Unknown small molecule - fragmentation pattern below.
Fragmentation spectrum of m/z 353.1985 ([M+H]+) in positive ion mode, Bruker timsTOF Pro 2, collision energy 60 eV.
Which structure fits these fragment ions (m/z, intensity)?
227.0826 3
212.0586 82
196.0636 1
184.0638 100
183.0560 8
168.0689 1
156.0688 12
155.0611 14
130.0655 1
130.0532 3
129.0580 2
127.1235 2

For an [M+H]+ ion, the uncharged species has mass 353.1985 - 1.0073 = 352.1912 Da.
Accurate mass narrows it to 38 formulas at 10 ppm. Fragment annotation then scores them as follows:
C13H24N10S +1.7 ppm, 16%
C20H24N4O2 +3.7 ppm, 100%
C17H28ClF3N2 +5.4 ppm, 36%
C13H21FN10O +8.1 ppm, 60%
Fragment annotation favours C20H24N4O2, with a +3.7 ppm error and RDBE of 11.
Top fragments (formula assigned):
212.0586 C12H8N2O2+, loss of C8H17N2
184.0638 C11H8N2O+, loss of C9H17N2O
183.0560 C11H7N2O+, loss of C9H18N2O
156.0688 C10H8N2+, loss of C10H17N2O2
155.0611 C10H7N2+, loss of C10H18N2O2
Verdict: COc1ccccc1Nc1ncccc1C(=O)N1CCN2CCCC2C1 (formula C20H24N4O2).
